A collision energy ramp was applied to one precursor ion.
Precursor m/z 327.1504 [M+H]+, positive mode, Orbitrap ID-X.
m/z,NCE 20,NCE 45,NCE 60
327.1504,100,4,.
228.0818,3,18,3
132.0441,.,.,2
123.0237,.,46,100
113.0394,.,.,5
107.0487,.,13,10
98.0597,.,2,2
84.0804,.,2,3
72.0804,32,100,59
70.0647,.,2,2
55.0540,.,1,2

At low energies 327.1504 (C19H20FN2O2+) dominates the spectrum; 123.0237 (C7H4FO+) does so at high energies.
fragments: 228.0818 C14H11FNO+, 123.0237 C7H4FO+, 107.0487 C7H7O+, 72.0804 C4H10N+
formula: C19H19FN2O2
smiles: C1CCCN1C(=O)Cc1ccc(NC(=O)c2cccc(F)c2)cc1
